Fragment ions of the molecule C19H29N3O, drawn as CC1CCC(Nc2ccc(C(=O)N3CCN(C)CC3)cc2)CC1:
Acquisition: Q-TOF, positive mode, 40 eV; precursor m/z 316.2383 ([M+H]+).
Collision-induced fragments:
92.0506	8	C6H6N+
120.0452	53	C7H6NO+
216.1391	100	C14H18NO+
Collision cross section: 188.1
